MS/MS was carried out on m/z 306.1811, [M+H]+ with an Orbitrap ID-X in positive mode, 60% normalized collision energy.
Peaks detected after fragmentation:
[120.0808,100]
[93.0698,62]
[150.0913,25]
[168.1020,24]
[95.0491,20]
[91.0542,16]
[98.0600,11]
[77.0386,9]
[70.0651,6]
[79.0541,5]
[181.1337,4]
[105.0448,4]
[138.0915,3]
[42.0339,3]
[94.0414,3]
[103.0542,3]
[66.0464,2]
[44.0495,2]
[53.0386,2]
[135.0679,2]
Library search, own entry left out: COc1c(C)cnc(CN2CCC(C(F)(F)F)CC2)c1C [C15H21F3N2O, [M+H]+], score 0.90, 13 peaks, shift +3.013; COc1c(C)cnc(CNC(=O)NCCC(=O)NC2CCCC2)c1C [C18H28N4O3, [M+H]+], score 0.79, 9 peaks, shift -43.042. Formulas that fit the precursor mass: C16H23N3O3 (-0.4 ppm), C11H24ClN7O (+2.4 ppm), C11H23F4N3O2 (+3.9 ppm), C13H24FN3O4 (-4.1 ppm), C9H20FN9O2 (+4.7 ppm); 8 CHNOPSFCl formulas within 5 ppm. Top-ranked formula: C16H23N3O3. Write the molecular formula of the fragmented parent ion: C16H24N3O3+. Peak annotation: 150.0913 C9H12NO+, 120.0808 C8H10N+, 98.0600 C5H8NO+, 95.0491 C6H7O+, 91.0542 C7H7+. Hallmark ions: 70.0651 = pyrrolinium (proline/pyrrolidine immonium). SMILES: COc1c(C)cnc(CN(C)C(=O)C2CC(=O)N(C)C2)c1C.
